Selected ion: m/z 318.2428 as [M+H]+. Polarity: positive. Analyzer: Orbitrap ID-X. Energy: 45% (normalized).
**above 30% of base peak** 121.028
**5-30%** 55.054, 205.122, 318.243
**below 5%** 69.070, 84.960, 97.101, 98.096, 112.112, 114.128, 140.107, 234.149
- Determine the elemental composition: C20H31NO2
- Structure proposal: c1cc(OCCCCCC)ccc1C(=O)N1CC(C)CC(C)C1
